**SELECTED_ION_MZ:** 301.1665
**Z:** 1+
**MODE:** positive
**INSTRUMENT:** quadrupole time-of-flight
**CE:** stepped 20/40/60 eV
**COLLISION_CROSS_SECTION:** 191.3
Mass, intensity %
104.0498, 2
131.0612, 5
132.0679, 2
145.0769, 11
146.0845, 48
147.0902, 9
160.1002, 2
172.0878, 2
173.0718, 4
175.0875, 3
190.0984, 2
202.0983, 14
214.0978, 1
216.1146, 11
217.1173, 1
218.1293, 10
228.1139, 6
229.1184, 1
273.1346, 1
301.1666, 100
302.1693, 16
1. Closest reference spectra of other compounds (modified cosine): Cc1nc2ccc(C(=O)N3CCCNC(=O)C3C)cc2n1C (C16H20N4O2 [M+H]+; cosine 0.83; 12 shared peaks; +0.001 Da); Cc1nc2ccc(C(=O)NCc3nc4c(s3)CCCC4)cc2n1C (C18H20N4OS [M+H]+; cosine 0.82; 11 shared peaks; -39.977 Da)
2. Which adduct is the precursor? [M+H]+
3. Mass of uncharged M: 300.1586
4. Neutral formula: C16H20N4O2
5. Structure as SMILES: CCN(C(=O)c1ccc2nc(C)n(C)c2c1)C1CCNC1=O
